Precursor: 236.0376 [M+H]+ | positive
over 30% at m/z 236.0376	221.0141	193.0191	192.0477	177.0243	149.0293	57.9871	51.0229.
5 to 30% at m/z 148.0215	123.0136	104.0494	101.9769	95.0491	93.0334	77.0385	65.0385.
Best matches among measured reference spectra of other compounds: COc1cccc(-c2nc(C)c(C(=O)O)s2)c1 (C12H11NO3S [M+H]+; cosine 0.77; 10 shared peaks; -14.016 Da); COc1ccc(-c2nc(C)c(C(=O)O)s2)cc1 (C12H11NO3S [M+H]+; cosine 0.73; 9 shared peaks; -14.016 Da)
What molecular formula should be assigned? C11H9NO3S
Note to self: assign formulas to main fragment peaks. 193.0191 C9H7NO2S+; 177.0243 C9H7NOS+; 149.0293 C8H7NS+
Any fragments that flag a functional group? 77.0385 = phenyl
Translate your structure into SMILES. COc1ccc(-c2ncc(C(=O)O)s2)cc1
Instrument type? Orbitrap ID-X, MSn scans merged into one pseudo-MS2
CE: stepped or merged NCE 20/40/45/60
